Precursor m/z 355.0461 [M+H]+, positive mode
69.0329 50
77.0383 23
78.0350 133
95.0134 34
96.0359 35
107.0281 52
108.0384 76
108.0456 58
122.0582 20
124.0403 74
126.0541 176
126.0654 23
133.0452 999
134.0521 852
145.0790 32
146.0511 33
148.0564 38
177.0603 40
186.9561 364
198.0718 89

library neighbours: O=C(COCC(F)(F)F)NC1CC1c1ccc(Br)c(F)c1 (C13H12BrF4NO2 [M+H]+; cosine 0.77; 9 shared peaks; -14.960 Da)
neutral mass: 354.0379
formula: C15H16BrFN2O2
fragments: 198.0718 C13H9FN+; 186.9561 C7H5BrF+; 134.0521 C9H7F+; 133.0452 C9H6F+; 126.0541 C6H8NO2+
smiles: CNC(=O)C1(C(=O)NC2CC2c2ccc(Br)c(F)c2)CC1
instrument: Bruker timsTOF Pro 2
collision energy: 60 eV
ccs: 182.7
